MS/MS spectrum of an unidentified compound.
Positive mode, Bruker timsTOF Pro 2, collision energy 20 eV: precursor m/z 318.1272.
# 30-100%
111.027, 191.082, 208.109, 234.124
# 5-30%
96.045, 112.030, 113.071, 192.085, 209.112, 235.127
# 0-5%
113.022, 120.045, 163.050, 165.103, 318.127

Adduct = [M+H]+
Formula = C16H19N3O2S
Smiles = CC(NC(=O)N1CCC(Oc2cccnc2)C1)c1cccs1
